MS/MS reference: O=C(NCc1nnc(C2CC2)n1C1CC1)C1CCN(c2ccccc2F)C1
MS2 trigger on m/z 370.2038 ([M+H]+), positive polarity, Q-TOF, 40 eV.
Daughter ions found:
above 30% of base peak: 179.130, 164.088, 162.103 | 5-30%: 192.083, 162.072, 150.104, 122.072, 122.041 | below 5%: 193.110, 190.067, 174.072, 137.084, 134.072, 124.057, 110.072, 94.066, 93.045
CCS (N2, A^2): 187.2
